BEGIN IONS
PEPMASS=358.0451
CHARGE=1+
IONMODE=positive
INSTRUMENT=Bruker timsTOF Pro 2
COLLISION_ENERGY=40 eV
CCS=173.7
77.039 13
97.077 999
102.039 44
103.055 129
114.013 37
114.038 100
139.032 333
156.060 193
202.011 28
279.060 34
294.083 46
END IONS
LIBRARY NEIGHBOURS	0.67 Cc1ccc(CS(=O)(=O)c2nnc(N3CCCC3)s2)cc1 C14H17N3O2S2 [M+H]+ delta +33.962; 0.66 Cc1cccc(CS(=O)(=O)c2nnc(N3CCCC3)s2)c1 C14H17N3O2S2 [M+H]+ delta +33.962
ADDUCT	[M+H]+
FORMULA	C14H16ClN3O2S2
FRAGMENTS	139.032 C6H7N2S+; 114.013 C3H4N3S+; 103.055 C8H7+
SMILES	c1(Cl)cccc(C(C)S(=O)(=O)c2nnc(N3CCCC3)s2)c1
